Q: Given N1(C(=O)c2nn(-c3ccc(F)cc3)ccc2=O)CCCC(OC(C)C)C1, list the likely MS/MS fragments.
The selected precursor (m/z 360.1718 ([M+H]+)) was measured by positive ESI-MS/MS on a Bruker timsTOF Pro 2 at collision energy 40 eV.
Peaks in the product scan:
300.1147/0.040
246.0682/0.066
235.0518/0.062
217.0413/0.543
189.0463/1.000
161.0516/0.035
160.0435/0.022
134.0405/0.079
110.0607/0.025
84.0816/0.249
